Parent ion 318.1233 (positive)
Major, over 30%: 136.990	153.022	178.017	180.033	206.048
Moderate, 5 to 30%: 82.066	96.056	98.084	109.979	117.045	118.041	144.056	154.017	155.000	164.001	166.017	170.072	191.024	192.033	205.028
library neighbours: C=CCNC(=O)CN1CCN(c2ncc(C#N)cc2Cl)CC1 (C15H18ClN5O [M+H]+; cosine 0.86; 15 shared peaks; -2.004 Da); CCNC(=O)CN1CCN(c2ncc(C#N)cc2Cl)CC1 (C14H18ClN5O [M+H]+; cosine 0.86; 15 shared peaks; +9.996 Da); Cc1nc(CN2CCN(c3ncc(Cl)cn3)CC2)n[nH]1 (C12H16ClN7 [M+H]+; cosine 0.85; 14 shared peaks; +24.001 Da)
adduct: [M+H]+
neutral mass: 317.1156
formula: C14H16ClN7
smiles: Cc1nc(CN2CCN(c3ncc(C#N)cc3Cl)CC2)n[nH]1
name: 5-chloro-6-{4-[(5-methyl-1H-1,2,4-triazol-3-yl)methyl]piperazin-1-yl}pyridine-3-carbonitrile
instrument: Bruker timsTOF Pro 2
collision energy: 60 eV
ccs: 179.3
